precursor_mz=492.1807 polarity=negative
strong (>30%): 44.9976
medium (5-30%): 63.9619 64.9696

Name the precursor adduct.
[M+HCOO]-
neutral_monoisotopic_mass:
447.1828
Which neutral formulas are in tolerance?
C22H29N3O5S (-0.7 ppm), C15H35ClN5O4PS (-2.4 ppm), C25H28F3NOS (-4.2 ppm), C14H27F6N3O6 (+4.7 ppm); 87 CHNOPSFCl formulas within 5 ppm
Neutral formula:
C22H29N3O5S
Translate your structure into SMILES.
c1ccc(OC)c(C(=O)NCCS(=O)(=O)N2CCN(Cc3ccccc3)CC2)c1OC
Instrument:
Orbitrap ID-X
Collision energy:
NCE 60
